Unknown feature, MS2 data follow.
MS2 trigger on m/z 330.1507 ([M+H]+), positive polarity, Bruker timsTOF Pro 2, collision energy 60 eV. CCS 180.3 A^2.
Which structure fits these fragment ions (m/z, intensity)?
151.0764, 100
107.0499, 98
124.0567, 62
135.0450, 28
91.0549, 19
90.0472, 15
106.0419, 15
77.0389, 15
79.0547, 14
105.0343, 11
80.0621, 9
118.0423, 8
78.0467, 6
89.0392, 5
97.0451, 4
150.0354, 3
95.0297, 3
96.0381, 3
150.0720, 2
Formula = C19H20FNO3
Smiles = COc1ccc(CC(=O)N2CCCc3ccc(F)cc32)cc1OC
